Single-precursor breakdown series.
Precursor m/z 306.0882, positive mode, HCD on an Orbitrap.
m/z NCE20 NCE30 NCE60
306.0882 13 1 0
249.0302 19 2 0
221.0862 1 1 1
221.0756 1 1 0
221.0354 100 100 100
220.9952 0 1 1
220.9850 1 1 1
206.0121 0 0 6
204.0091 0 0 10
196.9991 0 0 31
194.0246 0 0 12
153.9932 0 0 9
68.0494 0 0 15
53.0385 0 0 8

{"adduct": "[M+H]+", "fragments": "249.0302 C9H8F3N2OS+, 221.0354 C8H8F3N2S+, 194.0246 C7H7F3NS+, 68.0494 C4H6N+", "formula": "C12H14F3N3OS", "smiles": "O=C(NC1CC1)C1CCCN1c1ncc(C(F)(F)F)s1"}
